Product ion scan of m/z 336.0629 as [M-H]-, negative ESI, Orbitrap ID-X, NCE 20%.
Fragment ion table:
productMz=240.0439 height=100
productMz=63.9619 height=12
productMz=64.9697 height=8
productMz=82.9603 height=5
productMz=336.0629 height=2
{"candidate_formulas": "C9H12F5N3O5 (+1.4 ppm), C12H14F3N3O3S (-1.8 ppm), C18H7N7O (-3.1 ppm); 44 CHNOPSFCl formulas within 5 ppm", "formula": "C12H14F3N3O3S", "fragments": "240.0439 C9H10N3O3S-; 64.9697 HO2S-; 63.9619 O2S-", "smiles": "Cn1nccc1-c1ccc(CNS(=O)(=O)CCC(F)(F)F)o1"}
